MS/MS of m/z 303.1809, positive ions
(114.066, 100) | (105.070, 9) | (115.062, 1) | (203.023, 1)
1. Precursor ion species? [M+H]+
2. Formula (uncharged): C16H22N4O2
3. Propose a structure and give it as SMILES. c1(C)ccc(CC(CC)NC(=O)NCc2noc(C)n2)cc1
4. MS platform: Bruker timsTOF Pro 2
5. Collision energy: 20 eV
6. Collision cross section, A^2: 252.8
